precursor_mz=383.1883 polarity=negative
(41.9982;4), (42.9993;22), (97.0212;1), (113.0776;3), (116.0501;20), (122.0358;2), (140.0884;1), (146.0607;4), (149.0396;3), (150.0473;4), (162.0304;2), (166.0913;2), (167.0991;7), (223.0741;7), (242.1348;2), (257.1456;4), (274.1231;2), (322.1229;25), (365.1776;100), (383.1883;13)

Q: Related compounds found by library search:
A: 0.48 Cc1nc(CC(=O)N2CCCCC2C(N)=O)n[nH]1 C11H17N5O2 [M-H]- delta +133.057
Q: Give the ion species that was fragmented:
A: [M-H]-
Q: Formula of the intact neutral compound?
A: C19H25BN4O4
Q: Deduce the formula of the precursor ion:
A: C19H24BN4O4-
Q: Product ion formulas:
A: 365.1776 C19H22BN4O3-, 116.0501 C8H6N-, 42.9993 BO2-
Q: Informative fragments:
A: 41.9982 = cyanate
Q: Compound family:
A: Amino acids, peptides, and analogues
Q: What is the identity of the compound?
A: Bortezomib
Q: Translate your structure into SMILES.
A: CC(C)CC(NC(=O)C(Cc1ccccc1)NC(=O)c1cnccn1)B(O)O
Q: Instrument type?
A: Orbitrap ID-X, MSn scans merged into one pseudo-MS2
Q: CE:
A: stepped or merged NCE 15/20/40/60
